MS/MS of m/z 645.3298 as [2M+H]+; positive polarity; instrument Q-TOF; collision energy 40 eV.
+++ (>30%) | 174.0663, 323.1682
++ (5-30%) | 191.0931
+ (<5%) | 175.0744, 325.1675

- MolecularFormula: C16H20F2N4O
- Can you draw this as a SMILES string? Cn1ccc(-c2cc(C(=O)NC3CCC(C(F)F)CC3)n[nH]2)c1
